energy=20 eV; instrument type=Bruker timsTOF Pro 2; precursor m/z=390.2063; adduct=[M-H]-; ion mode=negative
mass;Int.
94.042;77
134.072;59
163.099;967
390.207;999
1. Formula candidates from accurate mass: C20H30ClN5O (-0.8 ppm), C21H25N7O (+3.9 ppm), C16H25F4N7 (+7.2 ppm), C18H31F2N3O2S (+7.9 ppm); 57 CHNOPSFCl formulas within 10 ppm
2. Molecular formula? C21H25N7O
3. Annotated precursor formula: C21H24N7O-
4. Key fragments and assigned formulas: 163.099 C8H11N4-, 134.072 C7H8N3-, 94.042 C4H4N3-
5. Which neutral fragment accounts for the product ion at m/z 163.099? C13H13N3O
6. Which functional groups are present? urea; benzene ring; piperazine; pyrazole
7. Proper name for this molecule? N-[5-ethyl-1-(3-methylphenyl)-1H-pyrazol-4-yl]-4-(pyrazin-2-yl)piperazine-1-carboxamide
8. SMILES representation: CCc1c(NC(=O)N2CCN(c3cnccn3)CC2)cnn1-c1cccc(C)c1
